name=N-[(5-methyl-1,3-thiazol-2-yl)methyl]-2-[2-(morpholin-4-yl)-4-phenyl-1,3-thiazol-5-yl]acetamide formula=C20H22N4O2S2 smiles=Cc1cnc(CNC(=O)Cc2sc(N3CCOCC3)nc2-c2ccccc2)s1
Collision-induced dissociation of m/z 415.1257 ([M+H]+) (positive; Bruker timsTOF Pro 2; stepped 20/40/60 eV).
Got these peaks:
- big peaks, >30%: 259.090 415.127 147.027
- mid-size peaks, 5-30%: 287.086 112.022 261.089
- small peaks, <5%: 149.024 243.059 202.058 130.033 215.063 115.055
